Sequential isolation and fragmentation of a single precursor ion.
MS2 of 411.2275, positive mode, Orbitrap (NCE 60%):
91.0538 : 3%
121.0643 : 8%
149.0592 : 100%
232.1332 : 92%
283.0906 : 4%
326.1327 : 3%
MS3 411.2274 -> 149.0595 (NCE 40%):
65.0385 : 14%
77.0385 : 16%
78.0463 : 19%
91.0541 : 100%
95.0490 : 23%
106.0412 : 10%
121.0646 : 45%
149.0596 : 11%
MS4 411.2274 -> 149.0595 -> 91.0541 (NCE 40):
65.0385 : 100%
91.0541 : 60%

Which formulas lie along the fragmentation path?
C24H31N2O4+ -(C15H22N2O2)-> C9H9O2+ -(C2H2O2)-> C7H7+
Adduct	[M+H]+
Formula	C24H30N2O4
Smiles	COc1ccc(C(=O)N2CCCC2COc2ccc(C(=O)NC(C)C)cc2)c(C)c1
Name	4-{[1-(4-METHOXY-2-METHYLBENZOYL)PYRROLIDIN-2-YL]METHOXY}-N-(PROPAN-2-YL)BENZAMIDE
